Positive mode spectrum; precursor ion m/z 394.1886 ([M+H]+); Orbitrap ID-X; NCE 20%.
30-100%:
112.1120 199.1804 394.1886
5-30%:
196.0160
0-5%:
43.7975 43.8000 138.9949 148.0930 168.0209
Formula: C20H28ClN3O3
Smiles: C(=O)(CNC(=O)c1cccc(Cl)c1)N1CCC(CCN2CCOCC2)CC1
